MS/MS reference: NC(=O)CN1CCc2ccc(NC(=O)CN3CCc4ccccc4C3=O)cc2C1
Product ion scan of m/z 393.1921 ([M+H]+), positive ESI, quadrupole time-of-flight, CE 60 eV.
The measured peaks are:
abundant (over 30%): 160.076 [C10H10NO+] | less abundant (5 to 30%): 91.054 [C7H7+] / 119.050 [C8H7O+] / 130.066 [C9H8N+] / 132.081 [C9H10N+] / 145.053 | low abundance (up to 5%): 103.054 [C8H7+] / 105.070 [C8H9+] / 115.054 [C9H7+] / 117.057 [C8H7N+] / 131.050 [C9H7O+] / 133.065 [C9H9O+] / 142.065 [C10H8N+]
CCS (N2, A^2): 205.2
